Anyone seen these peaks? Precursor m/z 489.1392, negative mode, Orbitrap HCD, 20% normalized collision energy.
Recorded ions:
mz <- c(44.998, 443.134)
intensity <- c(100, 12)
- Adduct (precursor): [M+HCOO]-
- So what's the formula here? C24H25FO5S
- Top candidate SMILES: Cc1ccc(C2OC(CO)C(O)C(O)C2O)cc1Cc1ccc(-c2ccc(F)cc2)s1
- Give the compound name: Canagliflozin
